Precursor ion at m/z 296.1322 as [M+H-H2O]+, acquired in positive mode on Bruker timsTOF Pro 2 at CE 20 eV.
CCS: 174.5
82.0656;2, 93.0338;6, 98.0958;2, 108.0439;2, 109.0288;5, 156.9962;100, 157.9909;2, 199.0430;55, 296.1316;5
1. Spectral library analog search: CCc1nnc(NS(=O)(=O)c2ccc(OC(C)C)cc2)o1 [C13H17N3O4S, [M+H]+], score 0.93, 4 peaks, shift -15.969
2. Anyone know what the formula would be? C15H23NO4S
3. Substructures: alcohol, sulfonamide, benzene ring
4. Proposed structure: CC(C)Oc1ccc(S(=O)(=O)N(C)CC2(CO)CC2)cc1
5. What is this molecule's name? N-{[1-(hydroxymethyl)cyclopropyl]methyl}-N-methyl-4-(propan-2-yloxy)benzene-1-sulfonamide
